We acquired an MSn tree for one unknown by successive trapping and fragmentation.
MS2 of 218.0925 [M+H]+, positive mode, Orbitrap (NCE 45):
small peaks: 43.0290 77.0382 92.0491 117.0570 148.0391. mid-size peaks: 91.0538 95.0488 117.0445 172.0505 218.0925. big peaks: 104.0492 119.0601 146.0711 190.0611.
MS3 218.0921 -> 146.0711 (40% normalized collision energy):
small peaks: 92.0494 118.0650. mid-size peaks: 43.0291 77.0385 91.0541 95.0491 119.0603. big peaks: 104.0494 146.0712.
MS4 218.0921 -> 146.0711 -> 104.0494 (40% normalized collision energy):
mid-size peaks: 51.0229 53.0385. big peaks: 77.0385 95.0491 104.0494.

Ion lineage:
C11H12N3O2+ -(C3H4O2)-> C8H8N3+ -(CH2N2)-> C7H6N+
- Formula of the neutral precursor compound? C11H11N3O2
- SMILES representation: CCn1cnnc1-c1ccc(C(=O)O)cc1
